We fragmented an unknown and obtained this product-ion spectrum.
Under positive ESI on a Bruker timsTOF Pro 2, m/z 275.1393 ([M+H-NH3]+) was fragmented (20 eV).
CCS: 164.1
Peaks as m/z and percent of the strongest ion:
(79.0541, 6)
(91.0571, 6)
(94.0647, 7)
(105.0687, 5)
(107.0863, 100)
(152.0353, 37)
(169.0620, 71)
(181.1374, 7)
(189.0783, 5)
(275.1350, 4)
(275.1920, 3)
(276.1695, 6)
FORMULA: C15H21N3O3
RDBE: 7
GROUPS: amide, methoxy, primary amine, pyridine
SMILES: COc1cc(=O)[nH]cc1C(=O)NC1CCC2(CC1)CC2N
